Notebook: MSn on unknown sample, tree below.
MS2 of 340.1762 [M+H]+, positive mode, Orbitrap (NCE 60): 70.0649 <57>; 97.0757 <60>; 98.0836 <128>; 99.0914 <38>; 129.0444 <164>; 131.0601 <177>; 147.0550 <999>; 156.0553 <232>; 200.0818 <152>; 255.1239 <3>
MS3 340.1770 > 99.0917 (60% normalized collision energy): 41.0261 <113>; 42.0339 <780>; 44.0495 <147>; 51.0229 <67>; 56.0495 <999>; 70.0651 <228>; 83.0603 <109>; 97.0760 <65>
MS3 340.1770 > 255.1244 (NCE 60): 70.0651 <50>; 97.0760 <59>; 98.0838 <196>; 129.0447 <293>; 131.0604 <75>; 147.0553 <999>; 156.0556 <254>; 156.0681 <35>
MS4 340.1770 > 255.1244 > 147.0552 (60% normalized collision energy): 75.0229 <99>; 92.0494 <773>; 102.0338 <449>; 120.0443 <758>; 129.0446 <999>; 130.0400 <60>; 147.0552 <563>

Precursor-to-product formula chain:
C18H22N5O2+ -(C13H11N3O2)-> C5H11N2+
C18H22N5O2+ -(C4H7NO)-> C14H15N4O+
Formula	C18H21N5O2
Smiles	C=CCNC(=O)CN1CCN(C(=O)c2nccc3cccnc23)CC1
Name	2-[4-(1,7-naphthyridine-8-carbonyl)piperazin-1-yl]-N-(prop-2-en-1-yl)acetamide
